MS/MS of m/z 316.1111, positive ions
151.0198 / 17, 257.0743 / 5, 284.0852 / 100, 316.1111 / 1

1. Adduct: [M+H]+
2. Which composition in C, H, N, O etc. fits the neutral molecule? C16H17N3O2S
3. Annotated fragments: 284.0852 C15H14N3OS+; 151.0198 C6H5N3S+
4. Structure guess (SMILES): C(CNc1ncnc2ccsc12)(OC)c1ccccc1OC
5. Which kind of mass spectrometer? Orbitrap ID-X
6. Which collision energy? NCE 30%
